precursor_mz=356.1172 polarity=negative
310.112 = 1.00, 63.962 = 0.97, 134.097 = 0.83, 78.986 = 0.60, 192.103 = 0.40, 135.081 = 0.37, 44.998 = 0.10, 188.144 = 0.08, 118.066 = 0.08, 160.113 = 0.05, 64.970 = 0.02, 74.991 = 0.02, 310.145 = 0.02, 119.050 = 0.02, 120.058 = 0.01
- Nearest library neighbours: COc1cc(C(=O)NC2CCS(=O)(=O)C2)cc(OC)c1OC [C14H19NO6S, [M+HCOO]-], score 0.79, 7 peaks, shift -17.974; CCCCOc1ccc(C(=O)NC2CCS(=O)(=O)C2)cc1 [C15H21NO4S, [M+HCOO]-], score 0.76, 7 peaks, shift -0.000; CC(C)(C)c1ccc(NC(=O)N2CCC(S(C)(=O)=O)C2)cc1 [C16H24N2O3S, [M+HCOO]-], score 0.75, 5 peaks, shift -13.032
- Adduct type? [M+HCOO]-
- Exact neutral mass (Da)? 311.1191
- Candidate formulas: C15H21NO4S (-0.4 ppm), C16H17N5S (-4.7 ppm), C10H16F3N5O3 (-4.9 ppm); 19 CHNOPSFCl formulas within 5 ppm
- Formula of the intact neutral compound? C15H21NO4S
- Suggested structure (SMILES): CC(C)c1ccc(OCC(=O)NC2CCS(=O)(=O)C2)cc1
- Instrument: Orbitrap ID-X, MSn scans merged into one pseudo-MS2
- CE: stepped or merged NCE 15/20/40/60
